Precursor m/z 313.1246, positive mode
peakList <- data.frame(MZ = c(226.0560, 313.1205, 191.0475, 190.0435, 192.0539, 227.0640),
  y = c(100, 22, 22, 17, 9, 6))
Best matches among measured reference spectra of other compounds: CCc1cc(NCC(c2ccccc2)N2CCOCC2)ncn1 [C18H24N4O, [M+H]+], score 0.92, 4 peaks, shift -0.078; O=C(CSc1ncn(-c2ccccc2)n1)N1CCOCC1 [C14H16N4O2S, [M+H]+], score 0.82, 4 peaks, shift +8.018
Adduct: [M]+
Which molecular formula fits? C17H19N3OS
Fragment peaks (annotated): 227.0640 C13H11N2S+, 226.0560 C13H10N2S+, 190.0435 C9H8N3S+
Structure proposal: CC(C)C(=O)NC(=S)Nc1ccc(Nc2ccccc2)cc1
Instrument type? Orbitrap ID-X
Collision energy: 20% (normalized)
